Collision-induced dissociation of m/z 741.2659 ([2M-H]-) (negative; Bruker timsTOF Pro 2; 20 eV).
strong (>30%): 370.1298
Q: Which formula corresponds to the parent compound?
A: C20H21NO6
Q: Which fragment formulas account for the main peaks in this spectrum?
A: 370.1298 C20H20NO6-
